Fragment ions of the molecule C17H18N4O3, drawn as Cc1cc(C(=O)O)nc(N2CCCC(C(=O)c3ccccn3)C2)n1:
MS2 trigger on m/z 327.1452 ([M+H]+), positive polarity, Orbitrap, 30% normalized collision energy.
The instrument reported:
-----
(122.0710,2.5) C6H8N3+
(146.0598,4.8) C9H8NO+
(156.0805,9.9) C11H10N+
(174.0912,5.8) C11H12NO+
(180.0766,8.5) C8H10N3O2+
(237.1133,8.5) C14H13N4+
(248.1179,11.4)
(265.1445,100.0) C16H17N4+
(281.1396,3.4) C16H17N4O+
(283.1553,7.9) C16H19N4O+
(309.1343,17.8) C17H17N4O2+
(327.1448,13.2) C17H19N4O3+
-----
